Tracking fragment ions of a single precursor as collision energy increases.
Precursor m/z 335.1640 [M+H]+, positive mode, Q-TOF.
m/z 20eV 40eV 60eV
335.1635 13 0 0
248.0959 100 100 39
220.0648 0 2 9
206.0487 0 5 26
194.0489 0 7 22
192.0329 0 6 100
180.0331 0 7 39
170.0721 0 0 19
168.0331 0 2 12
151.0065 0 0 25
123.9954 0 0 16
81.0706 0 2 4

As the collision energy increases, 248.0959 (C13H15ClN3+) gives way to 192.0329 (C9H7ClN3+) as the dominant ion.
Determine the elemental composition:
C17H23ClN4O
Candidate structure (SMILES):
Cc1nc(N2CCCCC2CN2CCOCC2)c(Cl)cc1C#N
